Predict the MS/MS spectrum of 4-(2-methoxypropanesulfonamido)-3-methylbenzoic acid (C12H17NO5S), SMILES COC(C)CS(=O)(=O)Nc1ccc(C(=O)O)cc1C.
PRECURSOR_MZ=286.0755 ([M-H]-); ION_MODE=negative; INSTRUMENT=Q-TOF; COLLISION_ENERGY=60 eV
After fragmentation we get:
- +++ [> 30 %]: 106.065 [C7H8N-] 149.048
- ++ [5–30 %]: 63.961 [O2S-] 105.001 [C3H5O2S-]
- + [≤ 5 %]: 89.027 [C6H3N-] 90.035 [C6H4N-] 103.041 104.048 105.057 148.038
Collision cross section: 162.8
